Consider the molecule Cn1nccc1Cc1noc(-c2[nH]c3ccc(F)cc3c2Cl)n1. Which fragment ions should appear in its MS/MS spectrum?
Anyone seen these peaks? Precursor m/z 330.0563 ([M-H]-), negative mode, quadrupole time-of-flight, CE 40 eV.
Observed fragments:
81.0451 2
135.0669 9
166.9942 100
192.9972 56
200.0255 6
207.0019 4
208.9922 71
222.0589 4
234.9954 15
330.0556 2
